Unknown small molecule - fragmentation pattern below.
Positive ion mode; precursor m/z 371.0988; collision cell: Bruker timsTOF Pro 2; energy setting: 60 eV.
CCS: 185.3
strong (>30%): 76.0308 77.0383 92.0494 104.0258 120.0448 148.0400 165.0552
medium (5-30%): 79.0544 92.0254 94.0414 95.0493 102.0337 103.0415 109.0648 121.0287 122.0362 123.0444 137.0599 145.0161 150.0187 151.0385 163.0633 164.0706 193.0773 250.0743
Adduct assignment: [M+H]+. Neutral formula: C17H14N4O6. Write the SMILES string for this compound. COc1ccc(-c2nonc2NC(=O)c2cccc([N+](=O)[O-])c2)cc1OC.
